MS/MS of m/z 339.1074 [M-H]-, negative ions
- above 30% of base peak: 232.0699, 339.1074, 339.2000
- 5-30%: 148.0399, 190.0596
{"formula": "C15H15F3N4O2", "precursor_ion": "C15H14F3N4O2-", "fragments": "232.0699 C9H9F3N3O-, 190.0596 C7H7F3N3-, 148.0399 C8H6NO2-", "smiles": "O=C(CCc1ccc(=O)[nH]c1)N1CCn2nc(C(F)(F)F)cc2C1", "instrument": "Orbitrap ID-X", "collision_energy": "NCE 20"}
